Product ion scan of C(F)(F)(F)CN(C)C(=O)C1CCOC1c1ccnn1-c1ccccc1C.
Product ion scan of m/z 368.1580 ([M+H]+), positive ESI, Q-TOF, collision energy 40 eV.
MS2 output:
Mz 368.159; rel 36
Mz 282.122; rel 8
Mz 255.113; rel 3
Mz 237.103; rel 3
Mz 227.119; rel 8
Mz 227.082; rel 5
Mz 225.103; rel 3
Mz 209.108; rel 12
Mz 197.108; rel 3
Mz 187.087; rel 3
Mz 183.093; rel 4
Mz 182.090; rel 6
Mz 171.093; rel 6
Mz 169.077; rel 9
Mz 159.092; rel 14
Mz 140.032; rel 100
Mz 90.036; rel 18
Collision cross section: 177.4
